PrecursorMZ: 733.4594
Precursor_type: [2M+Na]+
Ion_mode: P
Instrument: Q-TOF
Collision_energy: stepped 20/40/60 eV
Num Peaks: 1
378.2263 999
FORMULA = C19H33NO5
FRAGMENTS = 378.2263 C19H33NNaO5+
